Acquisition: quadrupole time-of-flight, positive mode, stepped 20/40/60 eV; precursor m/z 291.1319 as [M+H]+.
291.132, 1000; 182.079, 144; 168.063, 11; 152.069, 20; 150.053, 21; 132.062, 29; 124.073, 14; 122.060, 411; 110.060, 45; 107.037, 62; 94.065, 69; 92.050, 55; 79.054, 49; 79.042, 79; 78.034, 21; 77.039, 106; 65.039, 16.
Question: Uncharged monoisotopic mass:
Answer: 290.1242
Question: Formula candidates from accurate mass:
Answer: C13H17F3N2O2 (+1.4 ppm), C11H22N4OS2 (+3.9 ppm), C13H20F2N2OS (-6.3 ppm); 28 CHNOPSFCl formulas within 10 ppm
Question: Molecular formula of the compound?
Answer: C13H17F3N2O2
Question: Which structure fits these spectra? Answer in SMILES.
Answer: N1(Cc2cccc(OC)n2)CCC(O)(C(F)(F)F)CC1
Question: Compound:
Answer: 1-[(6-methoxypyridin-2-yl)methyl]-4-(trifluoromethyl)piperidin-4-ol
